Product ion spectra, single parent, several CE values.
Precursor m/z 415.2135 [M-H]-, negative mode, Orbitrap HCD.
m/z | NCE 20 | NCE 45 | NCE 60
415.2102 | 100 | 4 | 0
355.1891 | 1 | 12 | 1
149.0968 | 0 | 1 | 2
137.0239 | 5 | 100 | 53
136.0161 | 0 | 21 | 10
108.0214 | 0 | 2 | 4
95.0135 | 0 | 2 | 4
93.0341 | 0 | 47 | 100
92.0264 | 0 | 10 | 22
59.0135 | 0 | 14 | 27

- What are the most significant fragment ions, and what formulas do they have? 355.1891 C22H27O4-; 137.0239 C7H5O3-; 136.0161 C7H4O3-; 93.0341 C6H5O-; 92.0264 C6H4O-; 59.0135 C2H3O2-
- Give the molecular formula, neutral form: C24H32O6
- Class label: Prenol lipids / Sesquiterpenoids
- NP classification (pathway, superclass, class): Terpenoids / Sesquiterpenoids / Daucane sesquiterpenoids
- State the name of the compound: 8-Daucene-2,4,6-triol, O-(4-Hydroxybenzoyl), 2-Ac
- Resolved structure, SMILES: OC1(C(C)C)CC(OC(C)=O)C2(C)CC=C(C)CC(OC(=O)c3ccc(O)cc3)C21
- From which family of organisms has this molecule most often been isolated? Apiaceae
